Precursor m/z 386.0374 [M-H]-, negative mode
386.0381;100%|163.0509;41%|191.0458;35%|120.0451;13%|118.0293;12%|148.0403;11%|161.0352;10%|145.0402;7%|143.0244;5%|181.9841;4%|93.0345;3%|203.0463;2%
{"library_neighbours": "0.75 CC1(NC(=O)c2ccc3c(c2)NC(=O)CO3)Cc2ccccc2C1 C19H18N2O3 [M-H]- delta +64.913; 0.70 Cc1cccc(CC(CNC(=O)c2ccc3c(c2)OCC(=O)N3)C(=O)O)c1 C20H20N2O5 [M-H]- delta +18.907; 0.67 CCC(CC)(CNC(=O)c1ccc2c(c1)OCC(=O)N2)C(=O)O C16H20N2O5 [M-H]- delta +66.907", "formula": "C18H14ClN3O3S", "precursor_ion": "C18H13ClN3O3S-", "smiles": "O=C1COc2ccc(C(=O)NCCc3nc4cc(Cl)ccc4s3)cc2N1", "name": "N-[2-(5-chloro-1,3-benzothiazol-2-yl)ethyl]-3-oxo-3,4-dihydro-2H-1,4-benzoxazine-6-carboxamide", "instrument": "Bruker timsTOF Pro 2", "collision_energy": "20/40/60 eV combined", "ccs": "200.8"}
